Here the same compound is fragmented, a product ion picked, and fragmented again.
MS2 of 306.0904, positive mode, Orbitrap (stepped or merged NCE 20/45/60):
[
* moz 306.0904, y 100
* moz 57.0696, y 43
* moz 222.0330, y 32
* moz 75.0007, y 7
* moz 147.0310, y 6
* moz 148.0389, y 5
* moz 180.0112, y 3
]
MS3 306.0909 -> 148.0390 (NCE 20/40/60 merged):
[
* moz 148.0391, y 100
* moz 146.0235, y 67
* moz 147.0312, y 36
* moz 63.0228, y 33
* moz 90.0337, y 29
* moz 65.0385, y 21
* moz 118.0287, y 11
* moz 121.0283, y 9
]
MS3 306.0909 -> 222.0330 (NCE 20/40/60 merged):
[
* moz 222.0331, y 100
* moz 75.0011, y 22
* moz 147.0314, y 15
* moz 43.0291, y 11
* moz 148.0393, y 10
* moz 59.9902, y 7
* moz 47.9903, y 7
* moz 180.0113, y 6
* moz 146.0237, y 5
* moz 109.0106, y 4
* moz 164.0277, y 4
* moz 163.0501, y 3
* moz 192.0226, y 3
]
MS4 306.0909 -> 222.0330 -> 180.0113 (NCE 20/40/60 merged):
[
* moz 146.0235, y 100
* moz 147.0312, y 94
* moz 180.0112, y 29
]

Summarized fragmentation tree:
C14H16N3O3S+ -(C5H8O)-> C9H8N3O2S+ -(CH2N2)-> C8H6NO2S+
ADDUCT	[M+H]+
FORMULA	C14H15N3O3S
SMILES	CC(C)(C)C(=O)Nc1nnc(-c2ccc3c(c2)OCO3)s1
